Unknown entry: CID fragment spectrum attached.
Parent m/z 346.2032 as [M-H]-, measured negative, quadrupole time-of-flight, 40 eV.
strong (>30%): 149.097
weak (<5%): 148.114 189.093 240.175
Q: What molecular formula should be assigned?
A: C20H29NO4
Q: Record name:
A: N-[(1R,3R)-3-hydroxy-7-oxaspiro[3.5]nonan-1-yl]-2-[5-methyl-2-(propan-2-yl)phenoxy]acetamide
Q: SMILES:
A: Cc1ccc(C(C)C)c(OCC(=O)NC2CC(O)C23CCOCC3)c1
